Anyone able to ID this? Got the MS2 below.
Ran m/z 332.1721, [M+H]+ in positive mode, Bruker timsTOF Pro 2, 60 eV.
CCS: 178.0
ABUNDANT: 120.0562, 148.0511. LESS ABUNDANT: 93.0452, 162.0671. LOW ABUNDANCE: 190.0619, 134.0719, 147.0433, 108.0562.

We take [M+H]+, so the intact neutral weighs 332.1721 - 1.0073 = 331.1648 Da.
Candidate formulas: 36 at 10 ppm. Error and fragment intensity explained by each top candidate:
C16H21N5O3 +1.2 ppm, 100%
C13H22FN5O4 -2.3 ppm, 99%
C10H22N9O2P +4.3 ppm, 98%
C14H20F3N5O +8.5 ppm, 100%
Equal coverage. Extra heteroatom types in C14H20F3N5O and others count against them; C16H21N5O3 stands (+1.2 ppm, RDBE 9).
Can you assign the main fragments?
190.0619 C9H8N3O2+, loss of C7H14N2O
162.0671 C8H8N3O+, loss of C8H14N2O2
148.0511 C7H6N3O+, loss of C9H16N2O2
120.0562 C6H6N3+, loss of C10H16N2O3
93.0452 C5H5N2+, loss of C11H17N3O3
Formula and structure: C16H21N5O3; Cc1oc(-c2cnn(C)c2)nc1C(=O)N1CC(C(N)=O)CCC1C
Heads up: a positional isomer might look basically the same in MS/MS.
